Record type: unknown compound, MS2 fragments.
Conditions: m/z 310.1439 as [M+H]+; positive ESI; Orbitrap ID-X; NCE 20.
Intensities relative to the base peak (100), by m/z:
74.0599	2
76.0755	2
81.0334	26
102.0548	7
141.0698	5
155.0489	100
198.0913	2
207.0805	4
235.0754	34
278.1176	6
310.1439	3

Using [M+H]+, the arithmetic 310.1439 - 1.0073 gives 309.1366 Da for M.
Within 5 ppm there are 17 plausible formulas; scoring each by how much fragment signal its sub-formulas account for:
C10H21FN5O3P +0.1 ppm, 100%
C19H19NO3 +0.4 ppm, 100%
C9H17F2N7O3 +1.7 ppm, 100%
C12H19N7OS -1.8 ppm, 75%
C13H20N5O2P +3.8 ppm, 97%
Result: C19H19NO3 (+0.4 ppm, RDBE 11). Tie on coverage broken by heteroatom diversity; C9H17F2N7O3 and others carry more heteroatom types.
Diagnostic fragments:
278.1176 C18H16NO2+, loss of methanol (CH4O)
235.0754 C16H11O2+, loss of C3H9NO
155.0489 C11H7O+, loss of C8H13NO2
102.0548 C4H8NO2+, loss of C15H12O
81.0334 C5H5O+, loss of C14H15NO2
Structural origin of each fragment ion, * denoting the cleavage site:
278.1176 *CCN(Cc1ccoc1)C(=O)c1cccc2ccccc12
155.0489 *C(=O)c1cccc2ccccc12
102.0548 *C(=O)N(*)CCOC
81.0334 *Cc1ccoc1
The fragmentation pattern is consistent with COCCN(Cc1ccoc1)C(=O)c1cccc2ccccc12, formula C19H19NO3.
